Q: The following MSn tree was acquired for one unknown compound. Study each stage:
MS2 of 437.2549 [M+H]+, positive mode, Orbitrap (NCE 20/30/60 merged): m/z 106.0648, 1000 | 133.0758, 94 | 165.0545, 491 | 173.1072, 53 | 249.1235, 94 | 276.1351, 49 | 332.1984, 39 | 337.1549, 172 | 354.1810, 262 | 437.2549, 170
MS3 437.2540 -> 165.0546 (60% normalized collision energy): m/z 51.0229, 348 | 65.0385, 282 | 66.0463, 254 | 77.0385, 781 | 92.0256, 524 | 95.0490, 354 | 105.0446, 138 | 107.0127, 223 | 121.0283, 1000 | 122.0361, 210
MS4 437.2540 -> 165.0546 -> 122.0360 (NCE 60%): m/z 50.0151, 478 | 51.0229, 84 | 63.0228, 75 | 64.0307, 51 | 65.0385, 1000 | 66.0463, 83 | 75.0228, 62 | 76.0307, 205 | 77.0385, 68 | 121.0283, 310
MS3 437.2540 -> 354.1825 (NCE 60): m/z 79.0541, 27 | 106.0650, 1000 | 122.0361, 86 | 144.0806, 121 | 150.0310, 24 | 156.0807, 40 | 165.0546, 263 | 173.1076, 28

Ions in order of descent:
C25H33N4O3+ -(C16H24N4)-> C9H9O3+ -(C2H3O)-> C7H6O2+
Formula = C25H32N4O3
Smiles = COc1cccc(C(=O)N2CCC3(C2)NCc2ccccc2N=C3NC(C)(C)C)c1OC
